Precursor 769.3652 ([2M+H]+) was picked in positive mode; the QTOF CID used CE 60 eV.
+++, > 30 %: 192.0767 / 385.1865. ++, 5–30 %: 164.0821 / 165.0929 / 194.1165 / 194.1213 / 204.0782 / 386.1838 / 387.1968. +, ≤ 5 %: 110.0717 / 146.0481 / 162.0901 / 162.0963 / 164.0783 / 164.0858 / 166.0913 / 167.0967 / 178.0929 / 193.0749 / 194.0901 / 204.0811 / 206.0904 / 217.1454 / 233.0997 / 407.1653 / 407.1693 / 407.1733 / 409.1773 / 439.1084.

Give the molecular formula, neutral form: C20H24N4O4. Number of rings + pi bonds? 11. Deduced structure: COc1ccc(CCN2CC(C(=O)Nc3ccc(N)nc3)CC2=O)cc1OC. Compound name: N-(6-aminopyridin-3-yl)-1-[2-(3,4-dimethoxyphenyl)ethyl]-5-oxopyrrolidine-3-carboxamide.
